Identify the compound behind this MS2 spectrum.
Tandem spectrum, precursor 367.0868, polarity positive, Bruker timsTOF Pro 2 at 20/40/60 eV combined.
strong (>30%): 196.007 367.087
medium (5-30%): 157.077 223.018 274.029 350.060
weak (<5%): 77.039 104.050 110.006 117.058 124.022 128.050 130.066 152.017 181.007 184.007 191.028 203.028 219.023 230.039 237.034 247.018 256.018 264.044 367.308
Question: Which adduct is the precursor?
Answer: [M+H]+
Question: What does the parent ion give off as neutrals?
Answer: H3N (ammonia) to 350.060
Question: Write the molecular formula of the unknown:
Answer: C18H14N4O3S
Question: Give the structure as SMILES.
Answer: Cc1c(C(=O)O)sc2nc(Cc3cnn(-c4ccccc4)c3)[nH]c(=O)c12
